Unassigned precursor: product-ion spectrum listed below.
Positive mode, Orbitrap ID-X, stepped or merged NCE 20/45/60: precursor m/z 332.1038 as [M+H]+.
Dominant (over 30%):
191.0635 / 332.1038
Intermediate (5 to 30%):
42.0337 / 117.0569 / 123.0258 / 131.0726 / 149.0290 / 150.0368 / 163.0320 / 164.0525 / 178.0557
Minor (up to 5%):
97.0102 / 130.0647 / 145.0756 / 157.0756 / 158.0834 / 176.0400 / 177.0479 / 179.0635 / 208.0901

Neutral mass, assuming [M+H]+: 332.1038 - 1.0073 = 331.0965 Da.
Elemental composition C14H16F3N3OS (-0.3 ppm, RDBE 7), picked from 36 formulas within 5 ppm.
What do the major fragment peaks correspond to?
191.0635 C10H11N2S+, loss of C4H6F3NO
178.0557 C9H10N2S+, loss of C5H7F3NO
164.0525 C9H10NS+, loss of C5H7F3N2O
163.0320 C8H7N2S+, loss of C6H10F3NO
150.0368 C8H8NS+, loss of C6H9F3N2O
149.0290 C8H7NS+, loss of C6H10F3N2O
42.0337 C2H4N+, loss of C12H13F3N2OS
Which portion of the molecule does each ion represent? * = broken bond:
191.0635 *CCc1ccc(-c2cnn(C)c2)s1
178.0557 *Cc1ccc(-c2cnn(C)c2)s1
163.0320 *c1ccc(-c2cnn(C)c2)s1
Which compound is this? 4,4,4-trifluoro-N-{2-[5-(1-methyl-1H-pyrazol-4-yl)thiophen-2-yl]ethyl}butanamide, C14H16F3N3OS, SMILES Cn1cc(-c2ccc(CCNC(=O)CCC(F)(F)F)s2)cn1.
